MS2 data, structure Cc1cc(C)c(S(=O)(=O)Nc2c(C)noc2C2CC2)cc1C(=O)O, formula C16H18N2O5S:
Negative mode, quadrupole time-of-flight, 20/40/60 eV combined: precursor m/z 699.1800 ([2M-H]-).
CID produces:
{"peak_list": [[213.023, 1.00, "C9H9O4S-"], [349.086, 0.95, "C16H17N2O5S-"], [149.061, 0.18, "C9H9O2-"], [169.033, 0.06, "C8H9O2S-"]]}
CCS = 242.9
